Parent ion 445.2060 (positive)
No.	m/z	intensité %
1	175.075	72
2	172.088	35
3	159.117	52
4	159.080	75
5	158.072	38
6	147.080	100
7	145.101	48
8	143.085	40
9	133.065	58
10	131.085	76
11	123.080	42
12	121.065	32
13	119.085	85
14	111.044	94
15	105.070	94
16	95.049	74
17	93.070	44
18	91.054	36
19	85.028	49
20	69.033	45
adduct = [M+H]+
candidate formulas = C19H34F2O7S (-1.4 ppm), C21H32O10 (-1.9 ppm), C24H33N2O2PS (-3.0 ppm), C22H36O5S2 (-3.8 ppm); 86 CHNOPSFCl formulas within 5 ppm
formula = C21H32O10
precursor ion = C21H33O10+
fragments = 147.080 C10H11O+, 111.044 C6H7O2+, 105.070 C8H9+
class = Prenol lipids / Sesquiterpenoids
smiles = CC(C=CC1(O)C2(C)COC1(C)CC(OC1OC(CO)C(O)C(O)C1O)C2)=CC(=O)O
reported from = Juniperus phoenicea
instrument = Orbitrap ID-X
collision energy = NCE 60
